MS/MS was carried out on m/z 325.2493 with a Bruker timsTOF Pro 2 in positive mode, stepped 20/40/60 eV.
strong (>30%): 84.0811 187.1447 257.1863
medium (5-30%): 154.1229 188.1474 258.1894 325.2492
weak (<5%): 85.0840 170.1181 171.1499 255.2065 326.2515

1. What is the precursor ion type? [M+H]+
2. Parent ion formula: C18H33N2O3+
3. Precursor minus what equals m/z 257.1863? C5H8
4. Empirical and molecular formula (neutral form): C18H32N2O3
5. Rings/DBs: 4
6. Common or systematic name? N-(1-butanoylpiperidin-4-yl)-2-(cyclopentyloxy)butanamide
7. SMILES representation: CCCC(=O)N1CCC(NC(=O)C(CC)OC2CCCC2)CC1
